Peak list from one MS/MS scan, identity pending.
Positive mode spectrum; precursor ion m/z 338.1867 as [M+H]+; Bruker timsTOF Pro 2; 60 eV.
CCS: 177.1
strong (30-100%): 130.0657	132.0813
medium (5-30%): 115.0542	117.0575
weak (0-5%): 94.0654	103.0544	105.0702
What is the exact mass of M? 337.1790. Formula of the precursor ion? C20H24N3O2+. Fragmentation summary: 132.0813 C9H10N+; 130.0657 C9H8N+; 117.0575 C8H7N+; 115.0542 C9H7+; 105.0702 C8H9+. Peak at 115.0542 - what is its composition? C9H7+. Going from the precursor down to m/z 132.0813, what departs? C11H14N2O2. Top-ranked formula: C20H23N3O2. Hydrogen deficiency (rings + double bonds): 11. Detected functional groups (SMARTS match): amide; benzene ring; pyridine. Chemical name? (3S)-2-acetyl-N-methyl-N-[2-(pyridin-2-yl)ethyl]-1,2,3,4-tetrahydroisoquinoline-3-carboxamide. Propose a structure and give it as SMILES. CC(=O)N1Cc2ccccc2CC1C(=O)N(C)CCc1ccccn1.
